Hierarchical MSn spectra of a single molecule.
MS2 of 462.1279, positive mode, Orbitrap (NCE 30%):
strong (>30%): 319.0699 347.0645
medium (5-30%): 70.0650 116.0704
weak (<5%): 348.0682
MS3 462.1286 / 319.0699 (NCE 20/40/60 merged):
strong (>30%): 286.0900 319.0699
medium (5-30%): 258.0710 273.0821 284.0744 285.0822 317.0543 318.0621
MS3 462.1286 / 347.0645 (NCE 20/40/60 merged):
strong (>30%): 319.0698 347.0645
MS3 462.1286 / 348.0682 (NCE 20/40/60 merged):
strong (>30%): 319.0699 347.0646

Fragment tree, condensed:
C25H21FN3O3S+, minus C6H9NO3 gives C19H12FN2S+
C25H21FN3O3S+, minus C5H9NO2 gives C20H12FN2OS+
Ion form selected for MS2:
[M+H]+
What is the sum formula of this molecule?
C25H20FN3O3S
Assigned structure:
c1cc(F)ccc1-c1cc(-c2ccccc2)nc(SCC(=O)N2CCCC2C(=O)O)c1C#N
Identify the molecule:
1-({[3-cyano-4-(4-fluorophenyl)-6-phenyl-2-pyridinyl]sulfanyl}acetyl)proline
